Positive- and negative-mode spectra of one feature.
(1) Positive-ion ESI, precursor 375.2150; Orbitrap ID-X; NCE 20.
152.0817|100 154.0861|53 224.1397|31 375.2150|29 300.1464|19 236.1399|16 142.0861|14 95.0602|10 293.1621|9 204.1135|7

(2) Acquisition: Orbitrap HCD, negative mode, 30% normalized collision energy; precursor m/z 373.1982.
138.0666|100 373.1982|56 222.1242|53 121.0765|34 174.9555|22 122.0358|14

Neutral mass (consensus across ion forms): 374.2077 from 375.2150 as [M+H]+, 374.2055 from 373.1982 as [M-H]-
{"formula": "C18H26N6O3", "fragments": "from the [M+H]+ precursor, 300.1464 C15H18N5O2+, 236.1399 C12H18N3O2+, 224.1397 C11H18N3O2+, 154.0861 C8H12NO2+, 152.0817 C7H10N3O+", "smiles": "CCOc1cc(NCC2CC(=O)N(CCOC)C2c2cnn(C)c2)ncn1"}
